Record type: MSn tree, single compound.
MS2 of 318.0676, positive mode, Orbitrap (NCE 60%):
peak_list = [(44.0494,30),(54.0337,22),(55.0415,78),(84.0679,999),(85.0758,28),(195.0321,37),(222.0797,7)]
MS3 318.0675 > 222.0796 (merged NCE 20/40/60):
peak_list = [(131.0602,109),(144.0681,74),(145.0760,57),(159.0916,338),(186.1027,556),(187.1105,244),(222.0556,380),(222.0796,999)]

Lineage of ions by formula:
C12H17ClN3O3S+ -(CH4O3S)-> C11H13ClN3+
{"adduct": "[M+H]+", "formula": "C12H16ClN3O3S", "smiles": "C1CN=C(COc2ccc(Cl)c(NS(C)(=O)=O)c2C)N1", "name": "Dabuzalgron"}
